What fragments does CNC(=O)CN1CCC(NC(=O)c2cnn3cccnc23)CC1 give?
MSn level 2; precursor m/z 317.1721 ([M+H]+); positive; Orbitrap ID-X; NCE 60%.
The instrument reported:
0-5%: [55.054 [C4H7+] / 84.080 [C5H10N+] / 101.071 [C4H9N2O+] / 109.039 / 145.051 [C7H5N4+]]
5-30%: [44.049 [C2H6N+] / 96.080 [C6H10N+] / 164.045]
30-100%: [146.035 [C7H4N3O+]]
